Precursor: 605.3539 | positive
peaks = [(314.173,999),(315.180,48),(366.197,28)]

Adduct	[2M+Na]+
Formula	C17H25NO3
Precursor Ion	C34H50N2NaO6+
Fragments	314.173 C17H25NNaO3+
Instrument	Bruker timsTOF Pro 2
Collision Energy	20 eV
Ccs	244.7
